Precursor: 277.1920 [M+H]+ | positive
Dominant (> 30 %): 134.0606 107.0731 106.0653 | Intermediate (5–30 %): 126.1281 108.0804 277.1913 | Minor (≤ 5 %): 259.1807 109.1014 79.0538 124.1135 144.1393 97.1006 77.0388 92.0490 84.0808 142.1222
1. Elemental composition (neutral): C16H24N2O2
2. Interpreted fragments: 134.0606 C8H8NO+; 126.1281 C8H16N+; 108.0804 C7H10N+; 107.0731 C7H9N+; 106.0653 C7H8N+
3. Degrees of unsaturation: 6
4. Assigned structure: n1cc(CC(=O)N2CCC(O)CC(C)(C)C2)ccc1C
5. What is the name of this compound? 1-(5-hydroxy-3,3-dimethylazepan-1-yl)-2-(6-methylpyridin-3-yl)ethan-1-one
6. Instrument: Bruker timsTOF Pro 2
7. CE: 40 eV
8. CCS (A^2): 171.3
